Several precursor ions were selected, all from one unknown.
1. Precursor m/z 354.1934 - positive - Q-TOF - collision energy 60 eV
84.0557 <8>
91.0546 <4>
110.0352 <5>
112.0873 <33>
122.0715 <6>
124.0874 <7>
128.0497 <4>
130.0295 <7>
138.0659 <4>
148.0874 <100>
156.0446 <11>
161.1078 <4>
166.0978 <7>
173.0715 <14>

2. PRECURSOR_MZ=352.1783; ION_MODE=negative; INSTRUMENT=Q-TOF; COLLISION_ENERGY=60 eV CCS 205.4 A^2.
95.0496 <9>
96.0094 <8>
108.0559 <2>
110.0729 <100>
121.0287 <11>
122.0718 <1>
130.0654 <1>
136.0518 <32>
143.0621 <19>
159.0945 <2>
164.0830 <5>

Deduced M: 353.1861 from 354.1934 as [M+H]+, 353.1856 from 352.1783 as [M-H]-.
- What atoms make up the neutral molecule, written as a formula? C19H23N5O2
- Write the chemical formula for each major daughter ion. from the [M-H]- precursor, 164.0830 C8H10N3O-, 143.0621 C9H7N2-, 136.0518 C6H6N3O-, 110.0729 C5H8N3-
- Assigned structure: CCc1cc(NC(=O)CCc2nc(-c3ccc(C(C)C)cc3)no2)[nH]n1
